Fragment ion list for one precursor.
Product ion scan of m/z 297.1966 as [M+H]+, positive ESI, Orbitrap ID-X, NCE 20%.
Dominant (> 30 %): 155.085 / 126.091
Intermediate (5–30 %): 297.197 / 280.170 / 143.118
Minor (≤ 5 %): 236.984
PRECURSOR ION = C19H25N2O+
FORMULA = C19H24N2O
GROUPS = amide; primary amine; benzene ring
SMILES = CC(NC(=O)C1CCCC1CN)c1cccc2ccccc12
